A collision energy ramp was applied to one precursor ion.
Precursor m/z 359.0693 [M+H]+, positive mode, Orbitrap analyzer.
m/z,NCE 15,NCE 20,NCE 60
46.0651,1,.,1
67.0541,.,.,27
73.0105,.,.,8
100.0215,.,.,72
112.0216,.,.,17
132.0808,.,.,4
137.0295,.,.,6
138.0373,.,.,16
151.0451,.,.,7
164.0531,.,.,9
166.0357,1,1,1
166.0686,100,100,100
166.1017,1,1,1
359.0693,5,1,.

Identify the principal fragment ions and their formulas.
166.0686 C9H12NS+, 138.0373 C7H8NS+, 112.0216 C5H6NS+, 100.0215 C4H6NS+, 67.0541 C5H7+
Molecular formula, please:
C15H16F2N2O2S2
Give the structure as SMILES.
Cc1csc(C2(NS(=O)(=O)c3c(F)cccc3F)CCCC2)n1
